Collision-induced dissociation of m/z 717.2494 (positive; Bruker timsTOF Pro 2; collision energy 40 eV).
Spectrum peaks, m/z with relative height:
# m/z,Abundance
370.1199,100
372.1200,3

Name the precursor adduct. [2M+Na]+
What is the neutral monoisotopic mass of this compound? 347.1304
What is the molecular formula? C17H21N3O3S
Composition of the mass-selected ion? C34H42N6NaO6S2+
